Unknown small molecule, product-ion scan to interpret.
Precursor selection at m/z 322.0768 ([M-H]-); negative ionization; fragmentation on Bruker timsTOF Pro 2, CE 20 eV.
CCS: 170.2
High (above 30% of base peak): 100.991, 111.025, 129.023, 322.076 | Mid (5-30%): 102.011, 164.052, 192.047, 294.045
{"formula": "C15H15ClFN3O2", "smiles": "CCn1ncc(Cl)c1C(=O)NC1CCOc2ccc(F)cc21"}
